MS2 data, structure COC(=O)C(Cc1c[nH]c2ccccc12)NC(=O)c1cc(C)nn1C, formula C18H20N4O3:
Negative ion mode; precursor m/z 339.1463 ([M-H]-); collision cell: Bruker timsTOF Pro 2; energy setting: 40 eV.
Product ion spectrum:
mass=178.062, height=999 = C8H8N3O2-; mass=134.073, height=796 = C7H8N3-; mass=107.062, height=488 = C6H7N2-; mass=98.997, height=357; mass=114.020, height=189 = C4H4NO3-; mass=95.062, height=157 = C5H7N2-; mass=119.049, height=150; mass=106.042, height=55 = C5H4N3-; mass=116.051, height=35 = C8H6N-; mass=210.088, height=32 = C9H12N3O3-; mass=93.047, height=21 = C5H5N2-
